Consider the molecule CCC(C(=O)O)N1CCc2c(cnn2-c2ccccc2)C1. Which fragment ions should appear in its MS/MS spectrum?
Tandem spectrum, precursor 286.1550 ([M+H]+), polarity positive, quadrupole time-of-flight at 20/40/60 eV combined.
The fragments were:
70.066/20 (C4H8N+); 88.077/27 (C4H10NO+); 116.071/68 (C5H10NO2+); 127.055/8; 128.052/6; 130.066/7; 143.072/8; 144.081/17; 154.066/12 (C11H8N+); 155.063/5; 156.070/16 (C10H8N2+); 171.092/100 (C11H11N2+); 183.092/6 (C12H11N2+); 185.108/16 (C12H13N2+); 242.166/14 (C15H20N3+); 286.156/31 (C16H20N3O2+)
Ion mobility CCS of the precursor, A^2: 171.1
